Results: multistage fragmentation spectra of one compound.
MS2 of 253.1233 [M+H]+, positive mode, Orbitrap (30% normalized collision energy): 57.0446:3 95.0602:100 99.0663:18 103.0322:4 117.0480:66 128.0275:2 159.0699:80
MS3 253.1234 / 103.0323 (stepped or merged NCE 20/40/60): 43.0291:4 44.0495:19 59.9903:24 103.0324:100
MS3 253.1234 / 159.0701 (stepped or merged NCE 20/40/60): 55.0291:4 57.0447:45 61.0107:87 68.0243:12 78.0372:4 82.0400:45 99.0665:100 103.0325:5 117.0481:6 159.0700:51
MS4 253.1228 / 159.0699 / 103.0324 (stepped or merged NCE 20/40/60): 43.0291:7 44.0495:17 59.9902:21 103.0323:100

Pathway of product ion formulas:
C10H17N6S+, minus C5H6N2 gives C5H11N4S+, minus C2H4N2 gives C3H7N2S+
FORMULA: C10H16N6S
CLASS: Imidazoles
SMILES: CN=C(NC#N)NCCSCc1nc[nH]c1C
NAME: cimetidine
